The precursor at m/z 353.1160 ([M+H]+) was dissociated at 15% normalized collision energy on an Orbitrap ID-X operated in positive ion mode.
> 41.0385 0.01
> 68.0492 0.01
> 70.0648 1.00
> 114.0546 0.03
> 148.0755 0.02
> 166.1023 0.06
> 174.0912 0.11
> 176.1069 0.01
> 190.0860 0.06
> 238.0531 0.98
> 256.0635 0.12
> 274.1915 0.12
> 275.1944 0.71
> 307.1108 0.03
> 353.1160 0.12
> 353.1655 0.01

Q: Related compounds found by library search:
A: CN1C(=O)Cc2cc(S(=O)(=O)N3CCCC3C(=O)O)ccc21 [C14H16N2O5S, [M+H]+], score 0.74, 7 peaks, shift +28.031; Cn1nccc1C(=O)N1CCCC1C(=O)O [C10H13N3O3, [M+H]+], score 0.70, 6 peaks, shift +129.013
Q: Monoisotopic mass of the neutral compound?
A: 352.1093
Q: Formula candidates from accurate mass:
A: C11H18ClF5N4O (-0.6 ppm), C14H22F2N2O2S2 (-1.0 ppm), C10H21N6O4PS (+1.3 ppm), C16H20N2O5S (-1.6 ppm), C13H21FN2O6S (-4.9 ppm); 52 CHNOPSFCl formulas within 5 ppm
Q: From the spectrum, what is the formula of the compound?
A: C16H20N2O5S
Q: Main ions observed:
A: 256.0635 C11H14NO4S+, 238.0531 C11H12NO3S+, 174.0912 C11H12NO+, 114.0546 C5H8NO2+, 70.0648 C4H8N+
Q: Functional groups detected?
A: carboxylic acid, amide, sulfonamide, benzene ring
Q: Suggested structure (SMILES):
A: C=CCN(CC(=O)O)S(=O)(=O)c1ccc2c(c1)CCCN2C(C)=O
